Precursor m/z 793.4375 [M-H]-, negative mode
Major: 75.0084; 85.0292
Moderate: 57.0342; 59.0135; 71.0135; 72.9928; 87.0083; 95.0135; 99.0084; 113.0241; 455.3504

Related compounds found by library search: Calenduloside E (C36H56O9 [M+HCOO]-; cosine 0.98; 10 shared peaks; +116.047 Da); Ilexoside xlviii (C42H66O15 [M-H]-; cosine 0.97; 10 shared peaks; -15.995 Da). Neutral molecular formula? C42H66O14. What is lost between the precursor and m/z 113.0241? C37H60O11. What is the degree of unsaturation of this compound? 10. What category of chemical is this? Terpene glycosides. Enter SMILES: CC1(C)CCC2(C(=O)OC3OC(CO)C(O)C(O)C3O)CCC3(C)C(=CCC4C5(C)CCC(OC6OC(C(=O)O)C(O)C(O)C6O)C(C)(C)C5CCC43C)C2C1. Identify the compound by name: Wedelin. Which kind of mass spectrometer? Orbitrap ID-X. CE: NCE 60%.
